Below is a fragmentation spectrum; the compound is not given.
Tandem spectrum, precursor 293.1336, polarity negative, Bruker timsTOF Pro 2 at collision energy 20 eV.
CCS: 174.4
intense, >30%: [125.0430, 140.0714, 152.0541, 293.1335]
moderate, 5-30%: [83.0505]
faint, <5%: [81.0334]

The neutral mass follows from [M-H]- as 293.1336 + 1.0073 = 294.1409 Da.
Formula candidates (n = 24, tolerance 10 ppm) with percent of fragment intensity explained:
C12H23FN2O3S -1.6 ppm, 99%
C15H22N2O2S +2.3 ppm, 99%
C10H23ClN6S +5.2 ppm, 95%
Fragment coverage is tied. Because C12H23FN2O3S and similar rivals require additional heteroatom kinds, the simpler C15H22N2O2S is chosen (+2.3 ppm; RDBE 6).
Which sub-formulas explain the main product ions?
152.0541 C8H10NS-, loss of C7H11NO2
140.0714 C7H10NO2-, loss of C8H11NS
83.0505 C5H7O-, loss of C10H14N2OS
Pretty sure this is C(NC(=O)c1scnc1C1CCCC1)C(CO)C1CC1 - formula checks out as C15H22N2O2S.
